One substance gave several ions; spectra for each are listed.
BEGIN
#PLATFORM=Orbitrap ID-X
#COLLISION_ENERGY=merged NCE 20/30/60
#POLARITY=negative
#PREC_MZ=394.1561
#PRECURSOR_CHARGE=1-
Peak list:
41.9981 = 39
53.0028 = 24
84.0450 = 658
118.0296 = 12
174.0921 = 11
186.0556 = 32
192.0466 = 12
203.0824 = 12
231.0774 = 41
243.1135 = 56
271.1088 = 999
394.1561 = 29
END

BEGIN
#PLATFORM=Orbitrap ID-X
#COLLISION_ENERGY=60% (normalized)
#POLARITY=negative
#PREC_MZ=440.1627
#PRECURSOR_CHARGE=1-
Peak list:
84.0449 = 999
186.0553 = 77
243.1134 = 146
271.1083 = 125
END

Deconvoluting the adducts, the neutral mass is 395.1634 from 394.1561 as [M-H]-; 395.1645 from 440.1627 as [M+HCOO]-.
1. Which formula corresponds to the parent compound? C22H22FN3O3
2. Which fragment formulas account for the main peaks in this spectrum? from the [M+HCOO]- precursor, 271.1083 C15H15N2O3-; 243.1134 C14H15N2O2-; 186.0553 C11H8NO2-; 84.0449 C4H6NO-
3. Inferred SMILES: N1(Cc2ccc(NC(=O)C3CC(=O)N(c4ccccc4F)C3)cc2)CCCC1=O
